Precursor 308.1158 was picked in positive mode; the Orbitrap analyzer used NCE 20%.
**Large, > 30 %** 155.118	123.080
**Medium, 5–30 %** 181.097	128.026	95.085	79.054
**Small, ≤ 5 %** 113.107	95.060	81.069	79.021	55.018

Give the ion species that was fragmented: [M+H]+. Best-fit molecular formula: C15H18ClN3O2. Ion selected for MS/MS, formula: C15H19ClN3O2+. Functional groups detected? amide, urea, benzene ring, aryl chloride. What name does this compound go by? 2-(bicyclo[4.1.0]hept-7-ylcarbonyl)-N-(4-chlorophenyl)hydrazinecarboxamide. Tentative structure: O=C(NNC(=O)C1C2CCCCC21)Nc1ccc(Cl)cc1.
